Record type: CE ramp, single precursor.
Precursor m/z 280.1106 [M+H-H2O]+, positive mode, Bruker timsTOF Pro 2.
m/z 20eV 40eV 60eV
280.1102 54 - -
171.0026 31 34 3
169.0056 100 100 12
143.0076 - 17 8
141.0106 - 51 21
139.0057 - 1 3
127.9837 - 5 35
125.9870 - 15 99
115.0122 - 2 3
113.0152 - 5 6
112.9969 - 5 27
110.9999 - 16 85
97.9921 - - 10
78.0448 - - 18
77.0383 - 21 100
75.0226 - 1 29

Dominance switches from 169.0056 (C8H6ClO2+) to 77.0383 (C6H5+) across the collision energy range.
formula	C15H20ClNO3
smiles	COc1cc(C(=O)N2CCCC2C(C)(C)O)ccc1Cl
name	2-[1-(4-chloro-3-methoxybenzoyl)pyrrolidin-2-yl]propan-2-ol
